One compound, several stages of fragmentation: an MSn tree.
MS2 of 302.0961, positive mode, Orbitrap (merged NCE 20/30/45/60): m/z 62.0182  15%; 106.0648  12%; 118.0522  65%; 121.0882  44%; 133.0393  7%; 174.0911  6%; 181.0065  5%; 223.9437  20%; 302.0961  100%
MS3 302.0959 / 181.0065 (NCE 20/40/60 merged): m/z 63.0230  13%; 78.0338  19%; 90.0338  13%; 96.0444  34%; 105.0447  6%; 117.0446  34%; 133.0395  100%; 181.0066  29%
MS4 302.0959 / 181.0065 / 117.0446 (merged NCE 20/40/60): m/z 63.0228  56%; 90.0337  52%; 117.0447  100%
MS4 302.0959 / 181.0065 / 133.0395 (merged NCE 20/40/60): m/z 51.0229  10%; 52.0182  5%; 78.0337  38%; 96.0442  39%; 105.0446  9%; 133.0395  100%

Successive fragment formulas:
C15H16N3O2S+, minus C8H11N gives C7H5N2O2S+, minus O2S gives C7H5N2+
C15H16N3O2S+, minus C8H11N gives C7H5N2O2S+, minus OS gives C7H5N2O+
Q: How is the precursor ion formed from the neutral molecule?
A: [M+H]+
Q: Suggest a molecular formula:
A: C15H15N3O2S
Q: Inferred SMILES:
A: Cc1ccc(C)c(NS(=O)(=O)c2c[nH]c3ncccc23)c1
